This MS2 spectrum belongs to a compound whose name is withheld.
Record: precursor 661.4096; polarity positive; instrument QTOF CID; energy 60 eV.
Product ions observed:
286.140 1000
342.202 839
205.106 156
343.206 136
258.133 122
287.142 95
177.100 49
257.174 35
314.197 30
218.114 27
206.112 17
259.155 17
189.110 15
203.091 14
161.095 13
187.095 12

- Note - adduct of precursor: [2M+Na]+
- Anyone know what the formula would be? C15H25N7O
- Structural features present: alcohol; tertiary amine; piperidine
- Identified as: 1-[(1-tert-butyl-1H-1,2,4-triazol-5-yl)methyl]-3-[(1H-1,2,3-triazol-1-yl)methyl]piperidin-3-ol
- Give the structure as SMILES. n1ccn(CC2(O)CCCN(Cc3ncnn3C(C)(C)C)C2)n1
